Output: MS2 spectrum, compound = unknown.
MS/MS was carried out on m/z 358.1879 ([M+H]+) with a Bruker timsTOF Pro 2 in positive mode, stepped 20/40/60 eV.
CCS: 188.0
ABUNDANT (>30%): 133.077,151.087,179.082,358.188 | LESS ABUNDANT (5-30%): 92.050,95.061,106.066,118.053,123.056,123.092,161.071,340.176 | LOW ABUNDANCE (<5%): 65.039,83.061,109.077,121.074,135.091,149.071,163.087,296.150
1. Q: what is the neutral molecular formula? C18H23N5O3
2. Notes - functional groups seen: amide, pyridine, morpholine, pyrazole
3. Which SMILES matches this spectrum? Cn1cc(C(=O)Nc2ccc(N3CCOCC3)cn2)c(C2CCOC2)n1
